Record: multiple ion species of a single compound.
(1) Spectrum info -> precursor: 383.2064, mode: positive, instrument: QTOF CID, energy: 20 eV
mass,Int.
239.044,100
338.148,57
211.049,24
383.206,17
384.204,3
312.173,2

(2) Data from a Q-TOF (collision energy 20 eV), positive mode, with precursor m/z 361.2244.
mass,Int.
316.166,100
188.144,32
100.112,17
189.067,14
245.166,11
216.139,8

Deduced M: 360.2172 from 383.2064 as [M+Na]+, 360.2171 from 361.2244 as [M+H]+.
Formula: C19H28N4O3
Fragments: from the [M+H]+ precursor, 316.166 C17H22N3O3+; 245.166 C15H21N2O+; 189.067 C10H9N2O2+; 188.144 C13H18N+; 100.112 C6H14N+
Smiles: CCNC(=O)NC(=O)CNC(C(=O)N1CCC(C)CC1)c1ccccc1
